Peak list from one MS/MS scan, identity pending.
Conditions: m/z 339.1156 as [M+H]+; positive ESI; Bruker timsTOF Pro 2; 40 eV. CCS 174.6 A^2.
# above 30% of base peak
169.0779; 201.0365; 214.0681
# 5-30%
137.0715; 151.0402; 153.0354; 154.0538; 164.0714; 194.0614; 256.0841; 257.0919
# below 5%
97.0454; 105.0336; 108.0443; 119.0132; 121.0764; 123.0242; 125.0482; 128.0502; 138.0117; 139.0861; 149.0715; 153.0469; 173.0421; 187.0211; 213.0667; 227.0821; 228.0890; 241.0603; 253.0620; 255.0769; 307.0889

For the [M+H]+ case the neutral comes to 339.1156 - 1.0073 = 338.1083 Da.
Candidate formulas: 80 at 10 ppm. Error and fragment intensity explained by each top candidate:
C16H16F2N2O4 +1.5 ppm, 98%
C10H20FN6O2PS -2.0 ppm, 100%
C12H15FN8OS +2.9 ppm, 100%
C10H17F2N6O3P +4.6 ppm, 100%
Both C16H16F2N2O4 and C12H15FN8OS account for the product ions equally. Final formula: C16H16F2N2O4 (+1.5 ppm, RDBE 9).
Main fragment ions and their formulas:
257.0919 C14H13N2O3+, loss of C2H4F2O
256.0841 C14H12N2O3+, loss of C2H5F2O
214.0681 C10H10F2NO2+, loss of C6H7NO2
201.0365 C9H7F2O3+, loss of C7H10N2O
194.0614 C10H9FNO2+, loss of C6H8FNO2
187.0211 C8H5F2O3+, loss of C8H12N2O
173.0421 C8H7F2O2+, loss of C8H10N2O2
121.0764 C7H9N2+, loss of C9H8F2O4
119.0132 C7H3O2+, loss of C9H14F2N2O2
So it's COc1ccc(N(C)C(=O)c2cccc(OC)c2OC(F)F)cn1, which fits C16H16F2N2O4.
